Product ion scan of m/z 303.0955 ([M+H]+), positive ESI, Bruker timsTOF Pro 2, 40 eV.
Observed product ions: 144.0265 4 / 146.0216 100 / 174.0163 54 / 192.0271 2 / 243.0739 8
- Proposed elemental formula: C13H13F3N2O3
- Candidate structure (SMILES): O=C(O)CC1CCCN1C(=O)c1ncccc1C(F)(F)F
